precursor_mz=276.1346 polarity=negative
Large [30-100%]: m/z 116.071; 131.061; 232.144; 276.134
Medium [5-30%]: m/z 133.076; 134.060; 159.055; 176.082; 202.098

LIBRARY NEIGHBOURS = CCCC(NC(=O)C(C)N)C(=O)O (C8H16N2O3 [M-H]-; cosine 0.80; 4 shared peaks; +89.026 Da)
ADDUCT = [M-H]-
FORMULA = C14H19N3O3
FRAGMENTS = 232.144 C13H18N3O-, 202.098 C11H12N3O-, 176.082 C9H10N3O-, 159.055 C9H7N2O-, 134.060 C8H8NO-, 133.076 C8H9N2-, 131.061 C8H7N2-, 116.071 C5H10NO2-
RDBE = 7
SMILES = c12ncncc1CC(C(=O)NCCCCC(=O)O)CC2
INSTRUMENT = Orbitrap ID-X
COLLISION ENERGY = NCE 30%
